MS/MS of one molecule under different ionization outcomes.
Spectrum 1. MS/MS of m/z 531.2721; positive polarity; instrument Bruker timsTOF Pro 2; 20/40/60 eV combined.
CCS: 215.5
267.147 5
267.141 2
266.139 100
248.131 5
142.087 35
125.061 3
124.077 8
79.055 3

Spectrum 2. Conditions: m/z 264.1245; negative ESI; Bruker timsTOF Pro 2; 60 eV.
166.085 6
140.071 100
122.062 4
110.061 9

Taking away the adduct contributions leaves 265.1324 from 531.2721 as [2M+H]+; 265.1318 from 264.1245 as [M-H]-.
FORMULA	C14H19NO4
FRAGMENTS	from the [2M+H]+ precursor, 266.139 C14H20NO4+, 248.131 C14H18NO3+, 142.087 C7H12NO2+, 124.077 C7H10NO+
SMILES	O=C(O)C1CC2CCC1N2C(=O)C1CC2CCC1O2
